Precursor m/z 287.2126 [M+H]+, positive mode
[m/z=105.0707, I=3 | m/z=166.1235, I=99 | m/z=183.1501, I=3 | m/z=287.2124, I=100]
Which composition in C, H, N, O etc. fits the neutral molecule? C18H26N2O
Determine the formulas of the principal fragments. 183.1501 C10H19N2O+, 166.1235 C10H16NO+, 105.0707 C8H9+
Structure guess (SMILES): C1(C2(C(=O)NC(C)c3ccccc3)CC2)CCN(C)CC1
What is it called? 1-(1-methylpiperidin-4-yl)-N-[(1R)-1-phenylethyl]cyclopropane-1-carboxamide
Which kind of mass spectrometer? Bruker timsTOF Pro 2
Which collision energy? 20 eV
Collision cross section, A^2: 169.2
